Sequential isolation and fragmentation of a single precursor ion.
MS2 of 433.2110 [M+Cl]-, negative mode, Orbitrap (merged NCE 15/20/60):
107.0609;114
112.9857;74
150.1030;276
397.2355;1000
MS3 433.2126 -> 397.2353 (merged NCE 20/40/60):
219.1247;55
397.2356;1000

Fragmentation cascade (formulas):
C21H30ClN6O2- -(ClH)-> C21H29N6O2-
Formula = C21H30N6O2
Smiles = Cc1cc(N2CCN(C(=O)c3n[nH]c4c3CC(C)OC4C)CC2)nc(C(C)C)n1
